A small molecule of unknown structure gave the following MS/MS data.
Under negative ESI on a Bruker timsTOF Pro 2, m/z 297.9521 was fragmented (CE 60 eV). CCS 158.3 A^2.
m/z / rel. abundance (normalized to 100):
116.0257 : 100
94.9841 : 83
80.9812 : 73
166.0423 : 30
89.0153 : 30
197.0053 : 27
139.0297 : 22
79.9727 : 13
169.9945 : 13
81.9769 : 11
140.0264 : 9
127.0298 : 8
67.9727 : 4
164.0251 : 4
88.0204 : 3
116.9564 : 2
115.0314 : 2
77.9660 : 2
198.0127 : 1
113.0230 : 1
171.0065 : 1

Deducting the [M-H]- adduct from the precursor gives 297.9521 + 1.0073 = 298.9594 Da.
The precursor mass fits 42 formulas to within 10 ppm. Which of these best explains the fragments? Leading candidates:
C10H6ClN3O2S2 +1.3 ppm, 100%
C7H7ClFN3O3S2 -2.6 ppm, 100%
C8H11ClNO3PS2 -4.3 ppm, 100%
C5H12ClFNO4PS2 -8.1 ppm, 98%
Equal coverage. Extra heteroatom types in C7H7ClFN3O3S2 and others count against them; C10H6ClN3O2S2 stands (+1.3 ppm, RDBE 9).
Product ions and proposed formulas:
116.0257 C6H2N3-, loss of C4H3ClO2S2
89.0153 C5HN2-, loss of C5H4ClNO2S2
80.9812 C4HS-, loss of C6H4ClN3O2S
79.9727 C4S-, loss of C6H5ClN3O2S
Annotated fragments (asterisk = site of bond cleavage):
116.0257 *Nc1cc(C#N)ccn1
89.0153 *Nc1cc(*)ccn1
80.9812 *c1ccc(*)s1
79.9727 *c1ccc(*)s1
Verdict: N(c1cc(C#N)ccn1)S(=O)(=O)c1ccc(Cl)s1 (formula C10H6ClN3O2S2).
